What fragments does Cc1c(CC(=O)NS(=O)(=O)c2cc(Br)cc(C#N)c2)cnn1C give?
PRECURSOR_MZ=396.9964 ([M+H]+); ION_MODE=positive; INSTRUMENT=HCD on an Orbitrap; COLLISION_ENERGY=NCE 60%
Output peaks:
MAJOR, above 30% of base peak: 109.076 [C6H9N2+]. MODERATE, 5-30%: 56.049, 155.082. MINOR, below 5%: 68.049, 82.065, 136.087 [C7H10N3+], 137.071 [C7H9N2O+].
